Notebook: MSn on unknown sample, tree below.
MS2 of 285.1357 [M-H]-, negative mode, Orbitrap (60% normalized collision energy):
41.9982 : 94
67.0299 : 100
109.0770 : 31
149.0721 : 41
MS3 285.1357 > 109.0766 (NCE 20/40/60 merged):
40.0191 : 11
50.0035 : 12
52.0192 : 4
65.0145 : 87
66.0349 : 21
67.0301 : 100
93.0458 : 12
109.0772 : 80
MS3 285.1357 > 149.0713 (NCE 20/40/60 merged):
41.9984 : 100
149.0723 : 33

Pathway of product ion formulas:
C15H17N4O2- -(C9H8N2O2)-> C6H9N2-
C15H17N4O2- -(C7H8N2O)-> C8H9N2O-
FORMULA	C15H18N4O2
SMILES	c1c(C(=O)Nc2cc(C(N)=O)ccc2C)cnn1C(C)C
